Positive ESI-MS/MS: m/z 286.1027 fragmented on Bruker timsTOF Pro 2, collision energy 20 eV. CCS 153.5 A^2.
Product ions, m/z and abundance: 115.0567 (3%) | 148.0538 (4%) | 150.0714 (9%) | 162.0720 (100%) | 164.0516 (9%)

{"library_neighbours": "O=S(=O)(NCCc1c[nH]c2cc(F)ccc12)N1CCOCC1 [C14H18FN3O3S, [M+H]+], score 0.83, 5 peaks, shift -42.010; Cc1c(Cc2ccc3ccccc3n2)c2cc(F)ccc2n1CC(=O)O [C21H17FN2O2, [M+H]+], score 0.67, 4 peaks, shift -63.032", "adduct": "[M+H]+", "formula": "C12H16FN3O2S", "fragments": "162.0720 C10H9FN+; 150.0714 C9H9FN+", "rdbe": "6", "smiles": "CN(C)S(=O)(=O)NCCc1c[nH]c2cc(F)ccc12", "name": "{[2-(6-fluoro-1H-indol-3-yl)ethyl]sulfamoyl}dimethylamine"}
